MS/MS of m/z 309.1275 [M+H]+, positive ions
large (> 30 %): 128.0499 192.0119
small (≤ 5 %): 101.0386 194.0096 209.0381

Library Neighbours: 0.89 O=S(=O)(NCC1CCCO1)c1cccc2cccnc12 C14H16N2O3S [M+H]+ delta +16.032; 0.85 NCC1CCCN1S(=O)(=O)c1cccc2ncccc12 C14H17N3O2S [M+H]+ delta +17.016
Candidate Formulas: C15H17F5O (+0.9 ppm), C15H20N2O3S (+2.5 ppm), C17H21ClO3 (+7.5 ppm); 41 CHNOPSFCl formulas within 10 ppm
Formula: C15H20N2O3S
Fragments: 209.0381 C9H9N2O2S+, 192.0119 C9H6NO2S+, 128.0499 C9H6N+
Rdbe: 7
Smiles: CC(C)CC(CO)NS(=O)(=O)c1cccc2cccnc12
Instrument: Bruker timsTOF Pro 2
Collision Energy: 40 eV
Ccs: 168.3
